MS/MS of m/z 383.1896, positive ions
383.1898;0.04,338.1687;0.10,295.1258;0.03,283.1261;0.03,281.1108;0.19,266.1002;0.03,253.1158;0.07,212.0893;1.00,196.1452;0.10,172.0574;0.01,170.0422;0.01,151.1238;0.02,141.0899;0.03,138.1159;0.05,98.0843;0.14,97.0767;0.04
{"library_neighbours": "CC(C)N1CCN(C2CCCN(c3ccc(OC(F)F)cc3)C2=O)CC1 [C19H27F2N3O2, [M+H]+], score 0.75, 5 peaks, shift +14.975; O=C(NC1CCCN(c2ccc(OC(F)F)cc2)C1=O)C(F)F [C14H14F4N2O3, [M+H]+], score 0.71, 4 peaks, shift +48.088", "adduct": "[M+H]+", "candidate_formulas": "C19H28FN2O3P (+0.4 ppm), C18H24F2N4O3 (+1.8 ppm), C11H21F3N10O2 (+5.8 ppm), C13H22F4N8O (-7.7 ppm), C16H32FN2O3PS (-8.4 ppm); 71 CHNOPSFCl formulas within 10 ppm", "formula": "C18H24F2N4O3", "precursor_ion": "C18H25F2N4O3+", "fragments": "281.1108 C14H15F2N2O2+; 212.0893 C11H12F2NO+; 98.0843 C5H10N2+", "smiles": "NC(=O)CN1CCN(C2CCCN(c3ccc(OC(F)F)cc3)C2=O)CC1", "instrument": "Bruker timsTOF Pro 2", "collision_energy": "40 eV", "ccs": "192.3"}
